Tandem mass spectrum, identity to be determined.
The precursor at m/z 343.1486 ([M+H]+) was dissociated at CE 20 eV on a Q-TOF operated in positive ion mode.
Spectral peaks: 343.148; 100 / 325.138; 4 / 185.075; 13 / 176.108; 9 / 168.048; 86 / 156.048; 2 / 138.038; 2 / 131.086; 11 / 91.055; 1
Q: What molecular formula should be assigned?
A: C19H22N2O2S
Q: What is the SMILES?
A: C=CCC(C(=O)NCCc1nc2c(s1)COCC2)c1ccccc1
